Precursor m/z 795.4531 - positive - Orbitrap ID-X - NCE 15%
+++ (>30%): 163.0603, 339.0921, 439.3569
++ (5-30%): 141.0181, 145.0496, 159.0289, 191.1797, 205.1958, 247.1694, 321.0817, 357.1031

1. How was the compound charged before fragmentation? [M+H]+
2. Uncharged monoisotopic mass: 794.4453
3. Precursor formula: C42H67O14+
4. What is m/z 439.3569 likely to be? C30H47O2+
5. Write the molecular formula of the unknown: C42H66O14
6. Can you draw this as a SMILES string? CC1(C)CCC2(C(=O)O)CCC3(C)C(=CCC4C5(C)CCC(OC6OC(C(=O)O)C(O)C(OC7OC(CO)C(O)C(O)C7O)C6O)C(C)(C)C5CCC43C)C2C1
7. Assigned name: Calenduloside G
8. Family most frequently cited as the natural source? Araliaceae
